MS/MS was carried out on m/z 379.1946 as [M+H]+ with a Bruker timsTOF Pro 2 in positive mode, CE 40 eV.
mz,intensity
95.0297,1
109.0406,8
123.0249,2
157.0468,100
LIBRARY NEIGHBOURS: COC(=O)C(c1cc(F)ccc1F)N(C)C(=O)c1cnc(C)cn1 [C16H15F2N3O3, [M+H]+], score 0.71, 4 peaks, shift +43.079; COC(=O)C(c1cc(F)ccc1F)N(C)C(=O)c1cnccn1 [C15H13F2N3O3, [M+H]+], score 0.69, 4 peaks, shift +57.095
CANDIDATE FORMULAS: C19H24F2N4O2 (+1.6 ppm), C12H29F3N6S2 (+6.9 ppm), C15H20F2N10 (+8.7 ppm), C11H26N10O3S (-9.7 ppm); 71 CHNOPSFCl formulas within 10 ppm
FORMULA: C19H24F2N4O2
PRECURSOR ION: C19H25F2N4O2+
SMILES: COc1c(F)cc(CN2CCC(CNC(=O)c3cnn(C)c3)CC2)cc1F
